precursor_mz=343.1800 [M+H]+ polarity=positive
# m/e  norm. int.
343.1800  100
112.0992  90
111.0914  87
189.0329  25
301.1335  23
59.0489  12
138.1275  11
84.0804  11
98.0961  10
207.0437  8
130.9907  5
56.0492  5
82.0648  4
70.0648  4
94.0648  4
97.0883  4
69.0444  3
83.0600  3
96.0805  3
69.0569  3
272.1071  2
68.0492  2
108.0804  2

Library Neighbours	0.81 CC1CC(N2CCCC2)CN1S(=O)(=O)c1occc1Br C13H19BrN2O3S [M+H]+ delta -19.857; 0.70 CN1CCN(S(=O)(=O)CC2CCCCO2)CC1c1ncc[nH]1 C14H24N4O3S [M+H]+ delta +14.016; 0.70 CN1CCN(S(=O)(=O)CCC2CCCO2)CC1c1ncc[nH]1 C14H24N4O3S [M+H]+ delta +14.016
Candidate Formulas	C15H26N4O3S (+0.5 ppm), C23H22N2O (-1.4 ppm), C13H28FN2O5P (+2.2 ppm), C12H24F2N4O5 (+3.6 ppm), C17H27ClN2O3 (+5.0 ppm); 23 CHNOPSFCl formulas within 5 ppm
Formula	C15H26N4O3S
Precursor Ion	C15H27N4O3S+
Diagnostic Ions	70.0648 = pyrrolinium (proline/pyrrolidine immonium)
Rdbe	5
Smiles	N1(S(=O)(=O)c2cnn(CCOC)c2)CC(N2CCCC2)CC1C
Instrument	Orbitrap ID-X
Collision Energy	NCE 20/45/60 merged
